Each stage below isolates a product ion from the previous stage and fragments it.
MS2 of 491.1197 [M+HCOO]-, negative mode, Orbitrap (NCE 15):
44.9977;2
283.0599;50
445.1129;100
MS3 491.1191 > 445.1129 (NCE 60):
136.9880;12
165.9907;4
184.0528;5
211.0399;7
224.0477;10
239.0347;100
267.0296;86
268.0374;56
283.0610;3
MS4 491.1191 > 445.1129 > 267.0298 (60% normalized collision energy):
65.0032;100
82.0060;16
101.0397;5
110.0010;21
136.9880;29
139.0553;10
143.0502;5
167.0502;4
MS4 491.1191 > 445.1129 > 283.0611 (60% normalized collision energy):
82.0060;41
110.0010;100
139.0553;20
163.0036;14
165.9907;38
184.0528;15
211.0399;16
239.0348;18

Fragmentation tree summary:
C23H23O12- -(CH2O2)-> C22H21O10- -(C7H14O5)-> C15H7O5-
C23H23O12- -(CH2O2)-> C22H21O10- -(C6H10O5)-> C16H11O5-
Formula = C22H22O10
Name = Oroxylin 7-O-glucoside
Smiles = c1(OC2OC(CO)C(O)C(O)C2O)cc2oc(-c3ccccc3)cc(=O)c2c(O)c1OC
